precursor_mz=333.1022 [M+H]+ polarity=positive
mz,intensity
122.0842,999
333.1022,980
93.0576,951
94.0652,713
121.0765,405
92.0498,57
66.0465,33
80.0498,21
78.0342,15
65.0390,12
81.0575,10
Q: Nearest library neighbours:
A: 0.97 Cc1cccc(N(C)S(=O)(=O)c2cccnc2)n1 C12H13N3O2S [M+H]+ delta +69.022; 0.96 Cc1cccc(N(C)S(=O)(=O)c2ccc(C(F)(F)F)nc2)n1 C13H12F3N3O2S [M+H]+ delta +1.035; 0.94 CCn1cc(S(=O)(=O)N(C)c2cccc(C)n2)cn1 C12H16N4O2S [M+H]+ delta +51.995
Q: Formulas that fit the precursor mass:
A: C15H16N4O3S (+1.8 ppm), C12H20ClF3N2OS (+3.7 ppm), C16H9FN8 (+4.5 ppm), C12H17F5N2OS (-9.8 ppm); 82 CHNOPSFCl formulas within 10 ppm
Q: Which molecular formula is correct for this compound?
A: C15H16N4O3S
Q: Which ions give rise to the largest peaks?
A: 122.0842 C7H10N2+; 94.0652 C6H8N+; 93.0576 C6H7N+
Q: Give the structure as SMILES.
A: CCc1noc2ncc(S(=O)(=O)N(C)c3cccc(C)n3)cc12
Q: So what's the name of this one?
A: 3-ethyl-N-methyl-N-(6-methylpyridin-2-yl)-[1,2]oxazolo[5,4-b]pyridine-5-sulfonamide
Q: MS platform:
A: Bruker timsTOF Pro 2
Q: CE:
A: stepped 20/40/60 eV
Q: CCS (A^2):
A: 176.9
